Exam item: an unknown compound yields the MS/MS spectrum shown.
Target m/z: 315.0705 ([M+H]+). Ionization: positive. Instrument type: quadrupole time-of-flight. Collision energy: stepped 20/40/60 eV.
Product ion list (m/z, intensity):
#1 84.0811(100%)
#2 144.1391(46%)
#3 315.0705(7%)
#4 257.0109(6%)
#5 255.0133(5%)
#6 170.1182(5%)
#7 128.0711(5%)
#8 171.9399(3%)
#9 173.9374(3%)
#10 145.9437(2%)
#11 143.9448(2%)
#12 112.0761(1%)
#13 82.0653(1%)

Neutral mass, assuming [M+H]+: 315.0705 - 1.0073 = 314.0632 Da.
The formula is C13H19BrN2O2 (+0.7 ppm, RDBE 5).
MS2 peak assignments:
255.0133 C10H12BrN2O+, loss of C3H8O
170.1182 C9H16NO2+, loss of C4H4BrN
144.1391 C8H18NO+, loss of C5H2BrNO
128.0711 C6H10NO2+, loss of C7H10BrN
84.0811 C5H10N+, loss of C8H10BrNO2; tetrahydropyridinium (piperidine type)
Suggested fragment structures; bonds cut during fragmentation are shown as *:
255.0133 *C1CCCN(C(=O)c2cc(Br)c[nH]2)C1
170.1182 *C(=O)N1CCCC(OCCC)C1
144.1391 *N1CCCC(OCCC)C1
128.0711 *OC1CCCN(C(*)=O)C1
Confirmed: CCCOC1CCCN(C(=O)c2cc(Br)c[nH]2)C1 (C13H19BrN2O2).
